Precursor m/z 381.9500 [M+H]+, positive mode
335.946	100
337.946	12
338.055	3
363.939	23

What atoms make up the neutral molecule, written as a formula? C12H13BrClNO4S
RDBE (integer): 6
Structure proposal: O=C(O)C1CCCN(S(=O)(=O)c2cccc(Br)c2Cl)C1
MS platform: Bruker timsTOF Pro 2
Which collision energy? 20 eV
Collision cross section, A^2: 164.3
